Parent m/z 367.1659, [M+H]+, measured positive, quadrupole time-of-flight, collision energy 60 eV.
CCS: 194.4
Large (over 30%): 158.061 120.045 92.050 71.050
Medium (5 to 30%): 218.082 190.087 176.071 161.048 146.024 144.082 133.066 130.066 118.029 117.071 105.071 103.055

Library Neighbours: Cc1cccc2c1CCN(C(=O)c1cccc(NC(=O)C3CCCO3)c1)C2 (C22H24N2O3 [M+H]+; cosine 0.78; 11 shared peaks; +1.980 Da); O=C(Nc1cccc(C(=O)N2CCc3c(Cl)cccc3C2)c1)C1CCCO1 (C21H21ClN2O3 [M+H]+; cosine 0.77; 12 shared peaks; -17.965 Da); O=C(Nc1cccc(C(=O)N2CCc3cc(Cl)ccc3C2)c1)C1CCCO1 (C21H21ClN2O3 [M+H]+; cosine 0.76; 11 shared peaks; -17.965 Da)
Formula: C21H22N2O4
Fragments: 120.045 C7H6NO+, 92.050 C6H6N+, 71.050 C4H7O+
Groups: amide; phenol; benzene ring
Smiles: O=C(Nc1cccc(C(=O)N2CCc3ccc(O)cc3C2)c1)C1CCCO1
